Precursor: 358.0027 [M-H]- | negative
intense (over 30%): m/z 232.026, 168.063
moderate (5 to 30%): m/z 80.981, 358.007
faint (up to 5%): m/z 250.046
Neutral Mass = 359.0098
Formula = C14H11F2NO4S2
Fragments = 168.063 C9H8F2N-, 80.981 C4HS-
Rdbe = 9
Smiles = O=C(O)c1csc(S(=O)(=O)N2CCCc3cc(F)c(F)cc32)c1
Name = 5-[(6,7-difluoro-1,2,3,4-tetrahydroquinolin-1-yl)sulfonyl]thiophene-3-carboxylic acid
Instrument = Bruker timsTOF Pro 2
Collision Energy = 20 eV
Ccs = 181.3
